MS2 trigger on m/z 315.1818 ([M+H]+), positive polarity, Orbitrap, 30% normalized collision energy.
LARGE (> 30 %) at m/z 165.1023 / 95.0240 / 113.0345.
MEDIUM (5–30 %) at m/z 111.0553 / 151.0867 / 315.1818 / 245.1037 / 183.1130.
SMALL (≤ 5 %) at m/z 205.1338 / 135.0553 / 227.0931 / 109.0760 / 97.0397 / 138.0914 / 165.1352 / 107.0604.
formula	C17H22N4O2
smiles	CCC(CC)n1nccc1C(=O)N1CC(C)Oc2ncccc21
